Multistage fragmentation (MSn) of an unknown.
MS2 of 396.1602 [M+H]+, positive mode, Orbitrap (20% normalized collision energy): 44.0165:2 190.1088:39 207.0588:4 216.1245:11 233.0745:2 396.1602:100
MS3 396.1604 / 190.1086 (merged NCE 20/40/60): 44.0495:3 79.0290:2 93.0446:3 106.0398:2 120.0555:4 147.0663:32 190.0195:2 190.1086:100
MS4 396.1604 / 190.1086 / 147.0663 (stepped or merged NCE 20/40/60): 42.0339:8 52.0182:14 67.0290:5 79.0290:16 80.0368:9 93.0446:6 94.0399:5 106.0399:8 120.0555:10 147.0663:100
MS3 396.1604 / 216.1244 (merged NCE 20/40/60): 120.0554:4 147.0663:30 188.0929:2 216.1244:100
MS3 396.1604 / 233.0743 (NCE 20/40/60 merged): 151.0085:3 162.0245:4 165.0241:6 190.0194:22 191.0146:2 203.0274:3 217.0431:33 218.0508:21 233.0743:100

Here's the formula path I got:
C19H22N7OS+, minus C10H10N2OS gives C9H12N5+, minus C2H5N gives C7H7N4+
C19H22N7OS+, minus C8H8N2OS gives C11H14N5+
C19H22N7OS+, minus C7H9N5 gives C12H13N2OS+
Question: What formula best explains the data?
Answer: C19H21N7OS
Question: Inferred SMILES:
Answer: COc1cccc2sc(N3CCN(c4nc(C)nc5c4cnn5C)CC3)nc12
